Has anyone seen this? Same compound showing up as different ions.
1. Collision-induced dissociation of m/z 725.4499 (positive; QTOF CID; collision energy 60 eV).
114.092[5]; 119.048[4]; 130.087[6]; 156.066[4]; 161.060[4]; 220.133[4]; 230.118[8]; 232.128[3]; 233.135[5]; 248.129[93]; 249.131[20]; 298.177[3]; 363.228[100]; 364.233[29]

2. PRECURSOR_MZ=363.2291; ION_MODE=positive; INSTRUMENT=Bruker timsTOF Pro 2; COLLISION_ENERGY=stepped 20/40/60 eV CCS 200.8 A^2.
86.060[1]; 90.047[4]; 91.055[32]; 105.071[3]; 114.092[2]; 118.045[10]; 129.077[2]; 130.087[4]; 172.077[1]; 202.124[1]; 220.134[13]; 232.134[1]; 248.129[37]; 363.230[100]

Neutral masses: 362.2213 from 725.4499 as [2M+H]+, 362.2218 from 363.2291 as [M+H]+.
Q: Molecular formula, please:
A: C20H30N2O4
Q: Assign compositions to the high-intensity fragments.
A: from the [M+H]+ precursor, 248.129 C14H18NO3+; 220.134 C13H18NO2+; 130.087 C6H12NO2+; 91.055 C7H7+; 90.047 C7H6+
Q: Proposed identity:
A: (4-{4-[(2,6-dimethylmorpholin-4-yl)methyl]benzoyl}-6-methylmorpholin-2-yl)methanol
Q: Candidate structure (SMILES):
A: N1(C(=O)c2ccc(CN3CC(C)OC(C)C3)cc2)CC(C)OC(CO)C1
